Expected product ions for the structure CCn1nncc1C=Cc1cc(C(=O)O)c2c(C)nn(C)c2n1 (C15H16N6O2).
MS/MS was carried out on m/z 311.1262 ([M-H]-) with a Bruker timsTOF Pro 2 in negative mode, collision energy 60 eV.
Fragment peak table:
91.0293 100% "C5H3N2-", 166.0405 68%, 195.0674 64%, 167.0489 60%, 153.0332 56%, 193.0518 51%, 140.0504 47%, 194.0597 42%, 132.0560 36% "C7H6N3-", 168.0560 36% "C10H6N3-", 141.0452 32%, 116.0488 29%
